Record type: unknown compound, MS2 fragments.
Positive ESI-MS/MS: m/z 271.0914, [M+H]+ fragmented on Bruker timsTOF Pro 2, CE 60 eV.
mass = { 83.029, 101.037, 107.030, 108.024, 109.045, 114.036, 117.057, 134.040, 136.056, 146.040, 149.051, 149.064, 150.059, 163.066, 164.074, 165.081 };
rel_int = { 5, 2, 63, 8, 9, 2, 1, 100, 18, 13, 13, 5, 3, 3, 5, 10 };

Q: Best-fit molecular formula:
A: C12H15FN2O2S
Q: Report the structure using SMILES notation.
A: CCCS(=O)(=O)N(C)Cc1ccc(F)cc1C#N
Q: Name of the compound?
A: N-[(2-cyano-4-fluorophenyl)methyl]-N-methylpropane-1-sulfonamide
